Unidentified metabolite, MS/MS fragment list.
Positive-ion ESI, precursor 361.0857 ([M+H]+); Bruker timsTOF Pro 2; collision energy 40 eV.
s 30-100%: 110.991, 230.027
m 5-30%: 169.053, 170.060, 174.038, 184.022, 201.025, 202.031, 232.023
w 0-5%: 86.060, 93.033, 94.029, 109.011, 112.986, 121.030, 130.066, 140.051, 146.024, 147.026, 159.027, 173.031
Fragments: 230.027 C12H8NO2S+; 202.031 C11H8NOS+; 184.022 C11H6NS+; 170.060 C11H8NO+; 110.991 C5H3OS+
Formula: C17H16N2O5S
Rdbe: 11
Groups: carboxylic acid, amide, benzene ring, morpholine, thiophene
Smiles: O=C(Nc1cccc(C(=O)N2CCOCC2C(=O)O)c1)c1cccs1
